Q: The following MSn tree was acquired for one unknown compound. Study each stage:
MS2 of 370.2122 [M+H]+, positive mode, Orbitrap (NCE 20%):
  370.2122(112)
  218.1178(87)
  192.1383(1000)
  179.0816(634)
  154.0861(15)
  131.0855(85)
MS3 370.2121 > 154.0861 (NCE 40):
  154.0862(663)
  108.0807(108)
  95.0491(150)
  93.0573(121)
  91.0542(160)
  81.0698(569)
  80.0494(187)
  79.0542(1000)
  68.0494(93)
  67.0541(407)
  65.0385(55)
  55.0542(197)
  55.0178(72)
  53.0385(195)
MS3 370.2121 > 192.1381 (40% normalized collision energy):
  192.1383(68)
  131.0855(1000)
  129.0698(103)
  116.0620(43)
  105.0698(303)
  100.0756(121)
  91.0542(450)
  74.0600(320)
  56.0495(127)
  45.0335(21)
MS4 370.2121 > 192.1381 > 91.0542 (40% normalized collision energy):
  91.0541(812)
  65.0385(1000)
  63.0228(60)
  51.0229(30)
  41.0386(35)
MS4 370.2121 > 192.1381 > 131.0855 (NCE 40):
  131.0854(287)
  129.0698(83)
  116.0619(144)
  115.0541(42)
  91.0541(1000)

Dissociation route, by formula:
C21H28N3O3+ -(C13H16N2O)-> C8H12NO2+
C21H28N3O3+ -(C9H10N2O2)-> C12H18NO+ -(C5H11NO)-> C7H7+
C21H28N3O3+ -(C9H10N2O2)-> C12H18NO+ -(C2H7NO)-> C10H11+
What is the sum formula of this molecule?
C21H27N3O3
Enter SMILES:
O=C(NCc1noc2c1CCCC2)N1CCOC(CCc2ccccc2)C1
